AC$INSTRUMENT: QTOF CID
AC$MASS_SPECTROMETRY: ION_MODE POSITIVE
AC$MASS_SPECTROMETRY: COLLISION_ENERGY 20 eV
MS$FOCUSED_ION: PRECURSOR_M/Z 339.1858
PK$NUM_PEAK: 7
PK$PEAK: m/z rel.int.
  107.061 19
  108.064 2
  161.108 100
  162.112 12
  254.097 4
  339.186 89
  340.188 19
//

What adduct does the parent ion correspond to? [M+H]+. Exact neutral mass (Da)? 338.1776. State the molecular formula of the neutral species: C16H26N4O2S. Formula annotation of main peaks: 254.097 C11H16N3O2S+, 161.108 C10H13N2+, 107.061 C6H7N2+. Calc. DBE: 6. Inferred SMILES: CN(C1CCN(c2ccccn2)CC1)S(=O)(=O)N1CCCCC1.
